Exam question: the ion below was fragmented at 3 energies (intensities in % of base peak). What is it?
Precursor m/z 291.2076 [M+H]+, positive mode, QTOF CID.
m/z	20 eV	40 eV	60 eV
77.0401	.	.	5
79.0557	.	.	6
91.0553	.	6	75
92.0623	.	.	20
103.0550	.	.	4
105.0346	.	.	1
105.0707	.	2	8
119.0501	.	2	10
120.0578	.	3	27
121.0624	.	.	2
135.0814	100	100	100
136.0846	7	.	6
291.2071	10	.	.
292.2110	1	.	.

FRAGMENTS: 135.0814 C9H11O+, 120.0578 C8H8O+, 119.0501 C8H7O+, 91.0553 C7H7+
FORMULA: C17H26N2O2
SMILES: COc1ccc(CN2CCC(CNC(C)=O)CC2)cc1C
